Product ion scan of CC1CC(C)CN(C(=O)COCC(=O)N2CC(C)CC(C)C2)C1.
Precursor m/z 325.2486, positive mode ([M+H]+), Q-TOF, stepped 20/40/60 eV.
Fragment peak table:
70.066;4 (C4H8N+)|83.086;7 (C6H11+)|112.113;52 (C7H14N+)|126.128;64 (C8H16N+)|154.123;10 (C9H16NO+)|184.134;100 (C10H18NO2+)|212.129;65 (C11H18NO3+)|325.249;42 (C18H33N2O3+)
Collision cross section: 185.6
